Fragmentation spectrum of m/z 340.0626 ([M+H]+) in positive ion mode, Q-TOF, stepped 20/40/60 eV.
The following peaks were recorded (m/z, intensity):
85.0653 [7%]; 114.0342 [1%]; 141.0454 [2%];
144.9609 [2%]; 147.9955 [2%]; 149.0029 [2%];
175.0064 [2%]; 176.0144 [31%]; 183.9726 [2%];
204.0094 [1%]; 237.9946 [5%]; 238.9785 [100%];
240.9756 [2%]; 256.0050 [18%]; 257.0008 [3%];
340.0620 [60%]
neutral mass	339.0541
formula	C15H15Cl2N3O2
groups	amide, benzene ring, pyrazole, aryl chloride
smiles	O1CCC(C)(NC(=O)c2ccn(-c3ccc(Cl)c(Cl)c3)n2)C1
